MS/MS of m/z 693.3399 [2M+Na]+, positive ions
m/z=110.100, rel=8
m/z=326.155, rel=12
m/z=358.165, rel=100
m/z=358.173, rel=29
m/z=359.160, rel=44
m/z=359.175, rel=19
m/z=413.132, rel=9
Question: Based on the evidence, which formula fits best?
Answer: C19H21N5O
Question: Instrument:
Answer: Bruker timsTOF Pro 2
Question: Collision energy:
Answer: 60 eV
Question: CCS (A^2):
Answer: 256.3
